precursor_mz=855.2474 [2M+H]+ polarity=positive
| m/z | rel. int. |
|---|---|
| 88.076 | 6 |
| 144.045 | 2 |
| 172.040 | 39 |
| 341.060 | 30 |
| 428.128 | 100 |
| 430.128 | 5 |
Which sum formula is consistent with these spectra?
C21H21N3O5S
Best-matching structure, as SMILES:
c1cccc2c(C(=O)NCc3ccccc3S(=O)(=O)N3CCOCC3)cc(O)nc12
Structure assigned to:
2-hydroxy-N-{[2-(morpholine-4-sulfonyl)phenyl]methyl}quinoline-4-carboxamide
Instrument:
Bruker timsTOF Pro 2
Energy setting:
20/40/60 eV combined
CCS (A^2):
277.3
